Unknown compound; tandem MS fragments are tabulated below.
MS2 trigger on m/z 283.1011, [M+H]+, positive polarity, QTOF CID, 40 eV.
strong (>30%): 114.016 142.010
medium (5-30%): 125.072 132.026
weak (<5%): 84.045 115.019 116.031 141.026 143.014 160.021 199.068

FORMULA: C12H12F2N4O2
SMILES: Cc1noc(C(C)(C)NC(=O)c2ncc(F)cc2F)n1
